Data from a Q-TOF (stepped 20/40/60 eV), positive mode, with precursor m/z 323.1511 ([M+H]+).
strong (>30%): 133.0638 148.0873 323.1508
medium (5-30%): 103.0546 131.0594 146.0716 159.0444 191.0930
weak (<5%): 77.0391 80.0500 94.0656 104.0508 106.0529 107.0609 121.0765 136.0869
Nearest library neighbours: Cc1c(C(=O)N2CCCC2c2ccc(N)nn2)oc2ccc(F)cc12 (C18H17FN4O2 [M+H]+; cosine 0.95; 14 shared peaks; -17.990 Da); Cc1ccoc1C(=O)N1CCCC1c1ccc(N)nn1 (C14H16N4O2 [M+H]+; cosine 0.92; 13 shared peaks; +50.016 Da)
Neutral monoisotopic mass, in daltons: 322.1430
Formulas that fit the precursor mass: C18H18N4O2 (+2.6 ppm), C10H23ClN8S (-5.2 ppm), C11H15FN10O (+7.4 ppm); 39 CHNOPSFCl formulas within 10 ppm
Molecular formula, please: C18H18N4O2
Major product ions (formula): 191.0930 C9H11N4O+, 159.0444 C10H7O2+, 148.0873 C8H10N3+, 133.0638 C9H9O+, 131.0594 C8H7N2+
Title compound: 6-[1-(3-methyl-1-benzofuran-2-carbonyl)pyrrolidin-2-yl]pyridazin-3-amine
Translate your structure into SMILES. C1(c2ccc(N)nn2)CCCN1C(=O)c1oc2ccccc2c1C
